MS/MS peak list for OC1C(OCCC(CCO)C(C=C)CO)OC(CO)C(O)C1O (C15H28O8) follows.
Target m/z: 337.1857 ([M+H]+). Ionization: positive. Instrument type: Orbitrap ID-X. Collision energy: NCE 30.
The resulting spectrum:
STRONG, over 30%	95.0853; 107.0489; 115.0751
MEDIUM, 5 to 30%	69.0696; 93.0696; 97.0645; 109.1009; 121.1010; 139.1117; 157.1221
